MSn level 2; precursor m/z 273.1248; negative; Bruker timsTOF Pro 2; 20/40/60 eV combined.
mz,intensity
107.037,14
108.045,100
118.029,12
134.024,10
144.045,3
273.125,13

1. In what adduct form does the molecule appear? [M-H]-
2. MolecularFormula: C15H18N2O3
3. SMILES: CC1(CNC(=O)CC2Oc3ccccc3NC2=O)CC1
